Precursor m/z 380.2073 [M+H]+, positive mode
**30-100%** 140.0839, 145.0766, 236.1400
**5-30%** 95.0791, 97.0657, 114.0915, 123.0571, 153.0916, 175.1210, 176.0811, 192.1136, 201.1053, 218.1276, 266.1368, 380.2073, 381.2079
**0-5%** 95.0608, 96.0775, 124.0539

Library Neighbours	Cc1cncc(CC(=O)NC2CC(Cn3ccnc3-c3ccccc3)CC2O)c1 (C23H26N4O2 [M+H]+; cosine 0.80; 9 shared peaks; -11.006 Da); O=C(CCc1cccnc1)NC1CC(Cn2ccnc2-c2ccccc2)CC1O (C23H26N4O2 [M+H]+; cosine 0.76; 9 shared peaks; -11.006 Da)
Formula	C21H25N5O2
Fragments	145.0766 C9H9N2+, 140.0839 C6H10N3O+, 123.0571 C6H7N2O+
Smiles	Cn1cncc1CC(=O)NC1CC(Cn2ccnc2-c2ccccc2)CC1O
Instrument	Bruker timsTOF Pro 2
Collision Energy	40 eV
Ccs	205.6
